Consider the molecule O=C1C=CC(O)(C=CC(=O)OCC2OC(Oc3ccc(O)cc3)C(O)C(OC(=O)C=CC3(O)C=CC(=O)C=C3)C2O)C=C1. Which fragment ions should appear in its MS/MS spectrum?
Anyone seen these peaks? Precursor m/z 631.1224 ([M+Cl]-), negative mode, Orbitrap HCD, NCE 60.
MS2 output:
m/z 161.024, Intensität 28 | 135.045, Intensität 10 | 134.037, Intensität 4 | 133.029, Intensität 5 | 117.034, Intensität 15 | 109.029, Intensität 100 | 108.021, Intensität 32 | 107.050, Intensität 3 | 85.029, Intensität 3 | 68.998, Intensität 6.
